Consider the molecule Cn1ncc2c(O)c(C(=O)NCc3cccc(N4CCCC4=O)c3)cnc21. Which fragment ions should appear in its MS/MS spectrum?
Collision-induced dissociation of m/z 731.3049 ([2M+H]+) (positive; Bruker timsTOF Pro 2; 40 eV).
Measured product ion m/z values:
tall (over 30%): 191.1182 [C11H15N2O+]	366.1563 [C19H20N5O3+]. medium (5 to 30%): 174.0916 [C11H12NO+]. short (up to 5%): 349.1306 [C19H17N4O3+].
Collision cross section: 255.0
